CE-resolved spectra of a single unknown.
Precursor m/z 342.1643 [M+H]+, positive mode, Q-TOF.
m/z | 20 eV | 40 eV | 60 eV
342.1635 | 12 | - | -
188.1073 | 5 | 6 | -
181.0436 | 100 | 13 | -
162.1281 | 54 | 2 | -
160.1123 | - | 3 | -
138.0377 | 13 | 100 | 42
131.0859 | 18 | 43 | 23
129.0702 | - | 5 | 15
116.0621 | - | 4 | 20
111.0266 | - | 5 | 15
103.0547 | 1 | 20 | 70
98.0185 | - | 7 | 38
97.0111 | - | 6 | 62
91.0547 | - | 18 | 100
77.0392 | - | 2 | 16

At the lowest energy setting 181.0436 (C8H9N2OS+) is the base peak; at the highest, 91.0547 (C7H7+) is.
Q: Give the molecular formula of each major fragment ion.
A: 181.0436 C8H9N2OS+, 162.1281 C11H16N+, 138.0377 C7H8NS+, 131.0859 C10H11+, 129.0702 C10H9+, 116.0621 C9H8+, 103.0547 C8H7+, 91.0547 C7H7+
Q: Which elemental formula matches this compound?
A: C19H23N3OS
Q: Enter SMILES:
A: CN(CC1(c2ccccc2)CC1)C(=O)NCc1nc(C2CC2)cs1
Q: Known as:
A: 1-[(4-cyclopropyl-1,3-thiazol-2-yl)methyl]-3-methyl-3-[(1-phenylcyclopropyl)methyl]urea
